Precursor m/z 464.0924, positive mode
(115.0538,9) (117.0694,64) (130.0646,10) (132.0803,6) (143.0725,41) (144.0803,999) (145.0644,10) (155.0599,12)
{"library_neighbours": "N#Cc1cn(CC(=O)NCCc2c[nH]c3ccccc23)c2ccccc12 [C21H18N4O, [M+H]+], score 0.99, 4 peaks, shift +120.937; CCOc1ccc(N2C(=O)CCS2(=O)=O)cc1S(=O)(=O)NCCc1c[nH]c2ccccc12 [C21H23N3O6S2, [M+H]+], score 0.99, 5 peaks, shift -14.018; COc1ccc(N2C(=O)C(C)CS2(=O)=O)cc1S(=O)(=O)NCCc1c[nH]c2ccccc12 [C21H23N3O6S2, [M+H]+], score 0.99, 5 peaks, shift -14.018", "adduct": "[M+H]+", "candidate_formulas": "C24H19ClN3O3P (-0.3 ppm), C22H23FNO3PS2 (+2.2 ppm), C18H16Cl2FN9O (+2.7 ppm), C14H19F5N5O3PS (-3.3 ppm), C20H21N3O6S2 (-4.4 ppm); 172 CHNOPSFCl formulas within 5 ppm", "formula": "C20H21N3O6S2", "precursor_ion": "C20H22N3O6S2+", "fragments": "144.0803 C10H10N+; 143.0725 C10H9N+", "rdbe": "12", "class": "Benzenoids > Benzene and substituted derivatives > Sulfanilides", "groups": "lactam, methoxy, sulfonamide, benzene ring, indole", "smiles": "COc1ccc(N2C(=O)CCS2(=O)=O)cc1S(=O)(=O)NCCc1c[nH]c2ccccc12", "instrument": "Orbitrap ID-X", "collision_energy": "NCE 60"}
